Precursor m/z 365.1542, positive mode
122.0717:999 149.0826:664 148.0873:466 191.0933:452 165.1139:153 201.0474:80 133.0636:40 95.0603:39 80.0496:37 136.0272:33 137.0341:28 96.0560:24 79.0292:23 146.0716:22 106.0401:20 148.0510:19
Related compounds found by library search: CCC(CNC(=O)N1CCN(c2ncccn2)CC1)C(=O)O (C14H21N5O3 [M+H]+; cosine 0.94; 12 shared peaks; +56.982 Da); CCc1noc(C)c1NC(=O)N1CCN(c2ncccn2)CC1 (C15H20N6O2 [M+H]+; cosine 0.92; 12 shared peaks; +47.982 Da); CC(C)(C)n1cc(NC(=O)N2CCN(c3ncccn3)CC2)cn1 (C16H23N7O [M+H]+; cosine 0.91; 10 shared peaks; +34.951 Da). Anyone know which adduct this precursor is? [M+H]+. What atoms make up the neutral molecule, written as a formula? C16H18F2N6O2. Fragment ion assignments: 191.0933 C9H11N4O+; 165.1139 C8H13N4+; 149.0826 C7H9N4+; 148.0873 C8H10N3+; 122.0717 C6H8N3+. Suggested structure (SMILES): O=C(Nc1cccnc1OCC(F)F)N1CCN(c2ncccn2)CC1. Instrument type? Bruker timsTOF Pro 2. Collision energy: 40 eV. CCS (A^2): 169.3.
